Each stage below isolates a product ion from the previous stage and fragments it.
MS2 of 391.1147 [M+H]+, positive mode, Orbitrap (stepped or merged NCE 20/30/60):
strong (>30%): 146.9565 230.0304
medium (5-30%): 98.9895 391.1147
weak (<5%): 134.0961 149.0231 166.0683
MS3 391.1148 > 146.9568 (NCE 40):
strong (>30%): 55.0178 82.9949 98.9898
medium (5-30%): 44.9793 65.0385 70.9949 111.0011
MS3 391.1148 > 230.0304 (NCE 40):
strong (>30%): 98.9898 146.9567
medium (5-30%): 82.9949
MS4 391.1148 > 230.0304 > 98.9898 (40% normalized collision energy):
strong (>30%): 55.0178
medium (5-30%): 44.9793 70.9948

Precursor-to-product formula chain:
C19H23N2O3S2+ -(C15H20N2O)-> C4H3O2S2+
C19H23N2O3S2+ -(C10H11NO)-> C9H12NO2S2+
1. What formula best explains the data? C19H22N2O3S2
2. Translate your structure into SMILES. O=C(C1CCCCN1S(=O)(=O)c1cccs1)N1CCc2ccccc2C1
